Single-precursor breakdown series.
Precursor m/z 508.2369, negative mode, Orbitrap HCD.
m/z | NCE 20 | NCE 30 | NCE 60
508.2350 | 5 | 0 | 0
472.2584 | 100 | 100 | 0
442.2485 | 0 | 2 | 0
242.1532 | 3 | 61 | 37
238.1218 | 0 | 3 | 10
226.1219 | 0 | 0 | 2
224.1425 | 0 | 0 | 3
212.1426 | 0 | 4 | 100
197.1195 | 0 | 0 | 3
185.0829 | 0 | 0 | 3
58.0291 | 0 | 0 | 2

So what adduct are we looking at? [M+Cl]-. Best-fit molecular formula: C29H35N3O3. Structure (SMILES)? CCc1cccc2c3c([nH]c12)C(CC)(CC(=O)NCC1CC(=O)N(Cc2ccccc2)C1)OCC3.
